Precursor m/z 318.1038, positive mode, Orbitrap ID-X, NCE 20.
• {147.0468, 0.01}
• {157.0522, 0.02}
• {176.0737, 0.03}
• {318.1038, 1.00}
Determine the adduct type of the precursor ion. [M+H]+. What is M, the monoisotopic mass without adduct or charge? 317.0965. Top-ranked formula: C13H20ClN3O2S. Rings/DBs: 5.
